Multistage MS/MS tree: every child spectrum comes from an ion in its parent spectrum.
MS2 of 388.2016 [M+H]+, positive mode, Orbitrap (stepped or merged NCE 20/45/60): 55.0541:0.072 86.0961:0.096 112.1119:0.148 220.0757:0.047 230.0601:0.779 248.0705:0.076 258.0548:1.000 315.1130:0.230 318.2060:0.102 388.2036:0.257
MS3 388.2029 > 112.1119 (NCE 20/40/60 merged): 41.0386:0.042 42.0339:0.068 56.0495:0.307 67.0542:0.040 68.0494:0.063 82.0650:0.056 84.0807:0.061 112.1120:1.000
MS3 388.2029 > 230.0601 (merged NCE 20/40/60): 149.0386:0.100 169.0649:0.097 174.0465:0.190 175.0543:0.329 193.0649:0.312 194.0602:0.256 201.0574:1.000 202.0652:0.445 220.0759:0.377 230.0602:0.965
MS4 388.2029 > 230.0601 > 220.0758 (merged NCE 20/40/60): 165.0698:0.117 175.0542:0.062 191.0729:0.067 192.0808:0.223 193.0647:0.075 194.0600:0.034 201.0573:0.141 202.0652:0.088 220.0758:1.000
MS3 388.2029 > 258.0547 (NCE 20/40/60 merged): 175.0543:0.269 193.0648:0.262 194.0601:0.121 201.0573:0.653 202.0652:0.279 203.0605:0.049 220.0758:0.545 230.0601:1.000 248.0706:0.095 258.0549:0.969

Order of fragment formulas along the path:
C24H26N3O2+ -(C17H12N2O2)-> C7H14N+
C24H26N3O2+ -(C8H18N2O)-> C16H8NO+
C24H26N3O2+ -(C7H18N2)-> C17H8NO2+
Candidate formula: C24H25N3O2. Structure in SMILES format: CCN(CC)CCCNC(=O)c1cnc2c3c(cccc13)-c1ccccc1C2=O.
